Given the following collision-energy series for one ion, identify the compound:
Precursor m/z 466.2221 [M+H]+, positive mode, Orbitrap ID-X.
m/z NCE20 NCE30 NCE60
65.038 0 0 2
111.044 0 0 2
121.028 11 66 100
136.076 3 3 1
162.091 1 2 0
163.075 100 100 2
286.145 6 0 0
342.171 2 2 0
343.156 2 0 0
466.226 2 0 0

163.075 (C10H11O2+) is most intense at low collision energy but is overtaken by 121.028 (C7H5O2+) at high collision energy.
Q: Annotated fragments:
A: 163.075 C10H11O2+; 121.028 C7H5O2+
Q: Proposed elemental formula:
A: C27H31NO6
Q: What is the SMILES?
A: c1(OC)ccc(OCC(O)CN(C(=O)c2ccc(OC(C)C)cc2)c2ccc(OC)cc2)cc1
